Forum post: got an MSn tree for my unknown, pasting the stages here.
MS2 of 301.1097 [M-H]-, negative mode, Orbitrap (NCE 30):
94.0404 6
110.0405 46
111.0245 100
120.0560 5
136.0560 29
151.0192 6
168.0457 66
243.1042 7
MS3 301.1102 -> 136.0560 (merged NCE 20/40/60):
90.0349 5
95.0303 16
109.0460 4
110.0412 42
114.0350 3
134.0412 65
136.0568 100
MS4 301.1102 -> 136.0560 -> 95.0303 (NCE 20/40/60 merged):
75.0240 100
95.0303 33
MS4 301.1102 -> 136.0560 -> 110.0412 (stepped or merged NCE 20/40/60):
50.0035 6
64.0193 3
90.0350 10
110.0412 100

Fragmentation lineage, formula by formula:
C15H14FN4O2- -(C7H7N3O2)-> C8H7FN- -(C2H3N)-> C6H4F-
C15H14FN4O2- -(C7H7N3O2)-> C8H7FN- -(C2H2)-> C6H5FN-
1. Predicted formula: C15H15FN4O2
2. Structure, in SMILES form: O=C(COc1ccc(F)cc1)NC1CN(c2cnccn2)C1
